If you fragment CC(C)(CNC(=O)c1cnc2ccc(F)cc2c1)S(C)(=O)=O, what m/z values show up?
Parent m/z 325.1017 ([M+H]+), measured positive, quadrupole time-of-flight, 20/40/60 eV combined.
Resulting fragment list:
  120.038:3
  146.041:14 C9H5FN+
  147.049:68
  162.060:3
  174.036:9 C10H5FNO+
  174.072:4
  176.051:34 C10H7FNO+
  188.088:9
  189.095:10
  191.062:4 C10H8FN2O+
  202.056:8
  215.062:2
  217.114:3 C13H14FN2+
  218.098:2
  245.109:56 C14H14FN2O+
  325.102:100 C15H18FN2O3S+
CCS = 176.3
